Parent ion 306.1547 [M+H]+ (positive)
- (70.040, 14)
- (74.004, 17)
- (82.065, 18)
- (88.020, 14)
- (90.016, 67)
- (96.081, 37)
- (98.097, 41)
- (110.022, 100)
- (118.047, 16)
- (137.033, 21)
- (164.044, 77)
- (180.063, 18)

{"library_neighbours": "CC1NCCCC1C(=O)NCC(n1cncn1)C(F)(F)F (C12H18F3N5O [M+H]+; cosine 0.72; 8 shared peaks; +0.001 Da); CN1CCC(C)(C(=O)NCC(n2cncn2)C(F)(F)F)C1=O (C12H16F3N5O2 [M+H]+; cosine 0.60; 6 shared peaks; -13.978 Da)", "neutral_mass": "305.1463", "candidate_formulas": "C10H23F3N3O2P (-1.9 ppm), C12H18F3N5O (+3.5 ppm), C17H23NO2S (+8.1 ppm), C11H20FN5O4 (-8.2 ppm), C9H19N7O5 (+8.7 ppm); 20 CHNOPSFCl formulas within 10 ppm", "formula": "C12H18F3N5O", "precursor_ion": "C12H19F3N5O+", "fragments": "164.044 C5H5F3N3+; 110.022 C3H3F3N+; 90.016 C3H2F2N+", "smiles": "N1(C)CCC(C(=O)NCC(n2cncn2)C(F)(F)F)C1C", "instrument": "Bruker timsTOF Pro 2", "collision_energy": "60 eV"}
